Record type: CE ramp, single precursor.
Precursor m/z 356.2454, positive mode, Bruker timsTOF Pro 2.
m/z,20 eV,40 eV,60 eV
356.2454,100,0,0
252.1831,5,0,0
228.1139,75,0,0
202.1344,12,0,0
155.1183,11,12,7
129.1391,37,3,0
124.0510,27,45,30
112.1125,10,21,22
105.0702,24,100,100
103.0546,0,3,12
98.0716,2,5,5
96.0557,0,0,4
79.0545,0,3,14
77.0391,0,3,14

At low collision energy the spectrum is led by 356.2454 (C20H30N5O+); at high energy, 105.0702 (C8H9+) takes over.
adduct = [M+H]+
fragments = 228.1139 C13H14N3O+; 202.1344 C12H16N3+; 155.1183 C8H15N2O+; 129.1391 C7H17N2+; 124.0510 C5H6N3O+; 112.1125 C7H14N+; 105.0702 C8H9+; 103.0546 C8H7+
formula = C20H29N5O
smiles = Cc1cn(C(C)c2ccccc2)nc1NC(=O)NCC1CCN(C)CC1
